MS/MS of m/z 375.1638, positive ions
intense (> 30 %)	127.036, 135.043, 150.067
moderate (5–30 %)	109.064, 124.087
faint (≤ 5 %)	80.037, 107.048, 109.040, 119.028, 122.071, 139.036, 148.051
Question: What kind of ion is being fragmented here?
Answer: [M+H]+
Question: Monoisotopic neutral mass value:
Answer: 374.1554
Question: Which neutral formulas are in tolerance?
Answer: C19H20F2N4O2 (+2.9 ppm), C22H19FN4O (+6.0 ppm), C15H23FN4O6 (-9.7 ppm); 98 CHNOPSFCl formulas within 10 ppm
Question: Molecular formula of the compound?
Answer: C19H20F2N4O2
Question: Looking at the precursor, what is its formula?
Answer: C19H21F2N4O2+
Question: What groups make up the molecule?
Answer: amide, urea, benzene ring, pyridine, aryl fluoride
Question: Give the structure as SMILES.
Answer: CC(=O)N(C)c1ccc(NC(=O)NC2(c3c(F)cccc3F)CCC2)cn1
Question: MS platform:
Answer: Bruker timsTOF Pro 2
Question: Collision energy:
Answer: 60 eV
Question: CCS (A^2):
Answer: 188.9
